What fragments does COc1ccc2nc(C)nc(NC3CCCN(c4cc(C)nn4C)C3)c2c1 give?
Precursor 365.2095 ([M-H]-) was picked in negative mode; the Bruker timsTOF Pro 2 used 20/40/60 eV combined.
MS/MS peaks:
173.0593 23
197.0594 13
198.0675 34
212.0827 11
226.0991 9
349.1781 9
350.1863 18
365.2103 100
